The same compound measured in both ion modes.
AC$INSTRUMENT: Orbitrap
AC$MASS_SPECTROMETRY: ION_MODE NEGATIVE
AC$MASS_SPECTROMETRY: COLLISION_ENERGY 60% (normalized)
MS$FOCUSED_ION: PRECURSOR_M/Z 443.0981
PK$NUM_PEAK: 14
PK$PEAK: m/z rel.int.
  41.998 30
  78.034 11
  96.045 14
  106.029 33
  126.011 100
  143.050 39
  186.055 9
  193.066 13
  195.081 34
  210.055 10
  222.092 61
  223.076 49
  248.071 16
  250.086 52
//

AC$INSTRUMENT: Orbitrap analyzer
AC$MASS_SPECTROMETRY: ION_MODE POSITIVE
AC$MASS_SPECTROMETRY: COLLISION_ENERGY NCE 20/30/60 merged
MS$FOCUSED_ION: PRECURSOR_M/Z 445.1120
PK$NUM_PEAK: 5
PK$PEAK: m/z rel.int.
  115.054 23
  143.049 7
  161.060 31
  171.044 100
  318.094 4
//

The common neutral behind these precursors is 444.1054 from 443.0981 as [M-H]-; 444.1047 from 445.1120 as [M+H]+.
FORMULA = C23H19ClF2N2O3
FRAGMENTS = from the [M+H]+ precursor, 318.094 C17H14F2NO3+; 171.044 C11H7O2+; 143.049 C10H7O+; 115.054 C9H7+
CLASS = Benzoyl derivatives
SMILES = O=C(Nc1ccc(Cl)cc1)C1CN(C(=O)c2cccc(-c3ccco3)c2)CC(F)(F)C1
